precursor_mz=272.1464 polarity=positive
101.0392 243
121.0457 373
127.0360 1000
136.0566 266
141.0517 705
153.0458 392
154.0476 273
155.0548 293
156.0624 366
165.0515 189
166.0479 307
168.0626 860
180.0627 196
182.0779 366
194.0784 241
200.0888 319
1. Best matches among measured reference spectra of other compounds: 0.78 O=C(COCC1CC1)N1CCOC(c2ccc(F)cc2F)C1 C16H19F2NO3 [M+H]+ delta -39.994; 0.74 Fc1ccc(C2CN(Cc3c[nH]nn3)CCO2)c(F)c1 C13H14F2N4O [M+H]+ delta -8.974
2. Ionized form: [M+H]+
3. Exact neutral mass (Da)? 271.1384
4. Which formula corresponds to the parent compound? C14H19F2NO2
5. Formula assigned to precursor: C14H20F2NO2+
6. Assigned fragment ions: 200.0888 C10H12F2NO+, 182.0779 C10H10F2N+, 168.0626 C9H8F2N+, 166.0479 C9H6F2N+, 156.0624 C8H8F2N+, 155.0548 C8H7F2N+, 141.0517 C8H7F2+, 127.0360 C7H5F2+
7. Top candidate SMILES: C1(c2ccc(F)cc2F)CN(CC(O)CC)CCO1
8. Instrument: Bruker timsTOF Pro 2
9. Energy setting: 40 eV
10. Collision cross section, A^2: 160.9
